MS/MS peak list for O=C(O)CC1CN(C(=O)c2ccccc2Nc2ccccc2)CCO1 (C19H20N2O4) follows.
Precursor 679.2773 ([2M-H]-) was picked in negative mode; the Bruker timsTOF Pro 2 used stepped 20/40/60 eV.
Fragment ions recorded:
# +++ 30-100%
339.136 [C19H19N2O4-] 212.072 [C13H10NO2-]
# ++ 5-30%
255.113 [C15H15N2O2-] 168.085
# + 0-5%
222.081 [C14H10N2O-] 158.060 [C10H8NO-]
